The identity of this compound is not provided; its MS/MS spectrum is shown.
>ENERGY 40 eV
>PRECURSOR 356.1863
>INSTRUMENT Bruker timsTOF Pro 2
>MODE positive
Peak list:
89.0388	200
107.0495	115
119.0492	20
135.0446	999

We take [M+H]+, so the intact neutral weighs 356.1863 - 1.0073 = 355.1790 Da.
Q: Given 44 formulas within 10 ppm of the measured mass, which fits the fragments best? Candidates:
C14H25N7O2S -0.1 ppm, 100%
C21H25NO4 +1.9 ppm, 100%
C17H21N7O2 +9.4 ppm, 100%
Spectrum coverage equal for C21H25NO4 and C17H21N7O2. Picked C21H25NO4, +1.9 ppm, RDBE 10.
Proposed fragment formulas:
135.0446 C8H7O2+, loss of C13H19NO2
107.0495 C7H7O+, loss of C14H19NO3; hydroxybenzyl
89.0388 C7H5+, loss of C14H21NO4
Substructures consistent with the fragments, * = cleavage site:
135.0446 *C(=O)c1cccc(CO)c1
107.0495 *c1cccc(CO)c1
89.0388 *Cc1cccc(*)c1
The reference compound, CCOc1cc2c(cc1OCC)CN(C(=O)c1cccc(CO)c1)CC2, has the formula C21H25NO4.
